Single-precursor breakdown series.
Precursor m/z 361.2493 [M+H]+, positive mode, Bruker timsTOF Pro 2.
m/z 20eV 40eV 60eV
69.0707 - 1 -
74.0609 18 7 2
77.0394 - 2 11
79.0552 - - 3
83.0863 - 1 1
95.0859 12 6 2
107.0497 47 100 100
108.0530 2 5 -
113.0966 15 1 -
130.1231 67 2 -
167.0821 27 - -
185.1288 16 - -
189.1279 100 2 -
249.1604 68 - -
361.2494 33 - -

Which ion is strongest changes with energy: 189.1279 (C13H17O+) at the low end, 107.0497 (C7H7O+) at the high end.
Q: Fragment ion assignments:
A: 249.1604 C14H21N2O2+, 189.1279 C13H17O+, 185.1288 C9H17N2O2+, 167.0821 C8H11N2O2+, 130.1231 C7H16NO+, 113.0966 C7H13O+, 107.0497 C7H7O+, 95.0859 C7H11+
Q: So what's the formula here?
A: C21H32N2O3
Q: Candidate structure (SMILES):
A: c1(CNC(=O)NC2CCOC(C)(C)C2)ccc(OC2CCCCC2)cc1
